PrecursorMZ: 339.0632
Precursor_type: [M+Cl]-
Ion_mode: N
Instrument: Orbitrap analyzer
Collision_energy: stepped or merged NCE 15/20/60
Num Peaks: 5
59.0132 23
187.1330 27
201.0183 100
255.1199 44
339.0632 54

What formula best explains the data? C16H16O6. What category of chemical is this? Phenylpropanoids and polyketides / Coumarins and derivatives. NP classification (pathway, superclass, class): Shikimates and Phenylpropanoids; Coumarins. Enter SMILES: c1cc2c(OCC(O)C(C)(C)O)c3ccc(=O)oc3cc2o1. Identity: Oxypeucedanin.
